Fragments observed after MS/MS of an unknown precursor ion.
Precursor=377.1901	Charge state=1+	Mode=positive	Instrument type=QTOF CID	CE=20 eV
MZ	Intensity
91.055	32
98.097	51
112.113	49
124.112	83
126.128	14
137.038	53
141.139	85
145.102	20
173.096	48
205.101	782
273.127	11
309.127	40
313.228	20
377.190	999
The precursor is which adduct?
[M+H]+
Exact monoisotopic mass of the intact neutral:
376.1821
Precursor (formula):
C20H29N2O3S+
Give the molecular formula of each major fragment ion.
205.101 C8H17N2O2S+; 124.112 C8H14N+; 98.097 C6H12N+
What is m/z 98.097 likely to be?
C6H12N+
Product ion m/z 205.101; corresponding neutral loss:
C12H12O
Key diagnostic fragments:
91.055 = benzyl/tropylium
What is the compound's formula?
C20H28N2O3S
Total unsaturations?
8
Groups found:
amide, sulfonamide, benzene ring
Structure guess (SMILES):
C(=O)(CC1CC(c2ccccc2)C1)N1CC(S(=O)(=O)NC2CCCC2)C1
Molecule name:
N-cyclopentyl-1-[2-(3-phenylcyclobutyl)acetyl]azetidine-3-sulfonamide
